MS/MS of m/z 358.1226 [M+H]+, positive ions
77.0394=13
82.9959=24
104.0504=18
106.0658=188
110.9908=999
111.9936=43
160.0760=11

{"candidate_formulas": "C26H15NO (-0.1 ppm), C10H18ClF6N5 (-0.5 ppm), C18H17ClFN5 (-0.9 ppm), C15H20FN3O4S (-1.5 ppm), C18H19N3O3S (+1.7 ppm); 86 CHNOPSFCl formulas within 10 ppm", "formula": "C18H19N3O3S", "fragments": "110.9908 C5H3OS+, 106.0658 C7H8N+", "groups": "amide, lactam, benzene ring, thiophene", "smiles": "CC(NC(=O)c1cccs1)C(=O)NC1CCN(c2ccccc2)C1=O", "instrument": "Bruker timsTOF Pro 2", "collision_energy": "60 eV", "ccs": "185.7"}
